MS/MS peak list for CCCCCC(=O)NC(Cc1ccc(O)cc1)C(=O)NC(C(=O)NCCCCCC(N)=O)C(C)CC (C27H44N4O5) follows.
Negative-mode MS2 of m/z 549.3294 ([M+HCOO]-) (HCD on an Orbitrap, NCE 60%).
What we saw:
High [> 30 %]: m/z 114.0921 [C6H12NO-], 119.0498 [C8H7O-], 151.0873 [C8H11N2O-], 224.1761 [C12H22N3O-], 242.1866 [C12H24N3O2-], 281.1974, 299.2079 [C14H27N4O3-]
Mid [5–30 %]: m/z 129.1030 [C6H13N2O-], 141.1030 [C7H13N2O-], 143.1185 [C7H15N2O-], 168.1138 [C8H14N3O-], 169.0979 [C8H13N2O2-], 186.1244 [C8H16N3O2-], 211.0956 [C9H13N3O3-], 264.1709 [C14H22N3O2-], 268.1657 [C13H22N3O3-]
